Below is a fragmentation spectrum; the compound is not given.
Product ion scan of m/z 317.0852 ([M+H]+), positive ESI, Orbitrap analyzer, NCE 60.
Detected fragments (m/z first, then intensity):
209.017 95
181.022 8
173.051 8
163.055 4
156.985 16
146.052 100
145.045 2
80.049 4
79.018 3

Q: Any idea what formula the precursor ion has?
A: C17H15ClFN2O+
Q: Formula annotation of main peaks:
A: 209.017 C11H7ClFO+; 181.022 C10H7ClF+; 163.055 C10H8FO+; 146.052 C10H7F+; 80.049 C5H6N+
Q: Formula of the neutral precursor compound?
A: C17H14ClFN2O
Q: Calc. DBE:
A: 11
Q: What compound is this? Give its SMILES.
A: C(NCc1ccncc1)c1ccc(-c2ccc(F)c(Cl)c2)o1
